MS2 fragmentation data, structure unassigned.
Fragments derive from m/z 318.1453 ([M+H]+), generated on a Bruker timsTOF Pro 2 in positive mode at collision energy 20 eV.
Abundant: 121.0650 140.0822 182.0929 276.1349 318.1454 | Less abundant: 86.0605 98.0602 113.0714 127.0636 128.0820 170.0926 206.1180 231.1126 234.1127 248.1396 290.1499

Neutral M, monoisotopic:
317.1376
Formula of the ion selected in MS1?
C16H20N3O4+
List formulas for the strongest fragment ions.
276.1349 C14H18N3O3+; 182.0929 C8H12N3O2+; 140.0822 C6H10N3O+
What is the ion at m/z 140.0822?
C6H10N3O+
Neutral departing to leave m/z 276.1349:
C2H2O
What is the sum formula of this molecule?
C16H19N3O4
How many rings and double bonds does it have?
9
Which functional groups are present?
amide; benzene ring; morpholine
Putative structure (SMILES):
Cc1ccc(OCC(=O)N2CCOC(c3noc(C)n3)C2)cc1
Which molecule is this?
1-[2-(5-methyl-1,2,4-oxadiazol-3-yl)morpholin-4-yl]-2-(4-methylphenoxy)ethan-1-one
